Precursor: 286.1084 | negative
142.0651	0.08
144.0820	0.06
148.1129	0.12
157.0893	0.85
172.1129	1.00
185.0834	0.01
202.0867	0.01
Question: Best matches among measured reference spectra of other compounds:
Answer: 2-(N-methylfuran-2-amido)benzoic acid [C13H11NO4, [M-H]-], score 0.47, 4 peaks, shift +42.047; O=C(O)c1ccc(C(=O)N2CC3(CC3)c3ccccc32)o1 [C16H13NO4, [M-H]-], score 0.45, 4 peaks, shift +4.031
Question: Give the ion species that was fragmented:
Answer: [M-H]-
Question: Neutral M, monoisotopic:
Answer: 287.1158
Question: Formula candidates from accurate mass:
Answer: C16H17NO4 (-0.3 ppm), C6H19Cl2N9 (+5.7 ppm), C7H16F3N7S (+5.8 ppm), C6H16ClF2N9 (-9.9 ppm); 31 CHNOPSFCl formulas within 10 ppm
Question: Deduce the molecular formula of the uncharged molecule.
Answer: C16H17NO4
Question: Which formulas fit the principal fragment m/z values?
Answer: 172.1129 C12H14N-, 157.0893 C11H11N-, 148.1129 C10H14N-, 144.0820 C10H10N-, 142.0651 C10H8N-
Question: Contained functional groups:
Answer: carboxylic acid; amide; benzene ring; furan
Question: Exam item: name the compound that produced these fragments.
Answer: 5-[(2,5-diethylphenyl)carbamoyl]furan-3-carboxylic acid
Question: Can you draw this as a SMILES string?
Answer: CCc1ccc(CC)c(NC(=O)c2cc(C(=O)O)co2)c1
Question: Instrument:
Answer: Bruker timsTOF Pro 2
Question: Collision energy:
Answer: 40 eV
Question: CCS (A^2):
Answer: 192.8
